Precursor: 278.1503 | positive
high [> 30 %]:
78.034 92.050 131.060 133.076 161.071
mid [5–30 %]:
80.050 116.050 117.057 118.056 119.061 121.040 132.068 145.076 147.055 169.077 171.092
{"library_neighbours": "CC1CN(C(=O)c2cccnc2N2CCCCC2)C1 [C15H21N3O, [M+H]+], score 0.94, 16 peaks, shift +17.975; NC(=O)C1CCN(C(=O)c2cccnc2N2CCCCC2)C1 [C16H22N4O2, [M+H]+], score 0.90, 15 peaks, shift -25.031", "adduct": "[M+H]+", "neutral_mass": "277.1426", "candidate_formulas": "C14H19N3O3 (+1.4 ppm), C12H21F2N3S (+2.2 ppm), C12H24NO4P (-4.6 ppm), C14H19F4N (-8.4 ppm); 11 CHNOPSFCl formulas within 10 ppm", "formula": "C14H19N3O3", "fragments": "171.092 C11H11N2+; 161.071 C9H9N2O+; 147.055 C8H7N2O+; 133.076 C8H9N2+; 132.068 C8H8N2+; 131.060 C8H7N2+; 116.050 C8H6N+; 78.034 C5H4N+", "smiles": "CC(NC(=O)c1cccnc1N1CCCCC1)C(=O)O", "instrument": "Bruker timsTOF Pro 2", "collision_energy": "60 eV", "ccs": "163.5"}
